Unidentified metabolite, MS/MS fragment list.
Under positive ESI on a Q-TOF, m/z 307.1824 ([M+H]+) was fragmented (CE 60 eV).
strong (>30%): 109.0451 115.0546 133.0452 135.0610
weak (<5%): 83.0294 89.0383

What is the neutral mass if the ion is [M+H]+? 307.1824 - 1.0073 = 306.1751 Da.
17 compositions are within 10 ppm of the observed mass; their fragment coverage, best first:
C17H23FN2O2 +2.5 ppm, 100%
C17H26N2OS -4.8 ppm, 100%
C12H26N4O3S +8.4 ppm, 61%
Candidates C17H23FN2O2 and C17H26N2OS share identical fragment coverage; final call C17H23FN2O2 (+2.5 ppm, RDBE 7).
Consistent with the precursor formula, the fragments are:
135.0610 C9H8F+, loss of C8H16N2O2
133.0452 C9H6F+, loss of C8H18N2O2
115.0546 C9H7+, loss of C8H17FN2O2
109.0451 C7H6F+, loss of C10H18N2O2; fluorobenzyl
89.0383 C7H5+, loss of C10H19FN2O2
The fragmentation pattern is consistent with CC(O)CN1CCN(C(=O)C2(c3ccc(F)cc3)CC2)CC1, formula C17H23FN2O2.
